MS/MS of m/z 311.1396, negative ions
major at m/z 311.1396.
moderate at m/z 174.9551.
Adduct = [M-H]-
Neutral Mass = 312.1474
Formula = C18H20N2O3
Instrument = Orbitrap ID-X
Collision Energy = 20% (normalized)
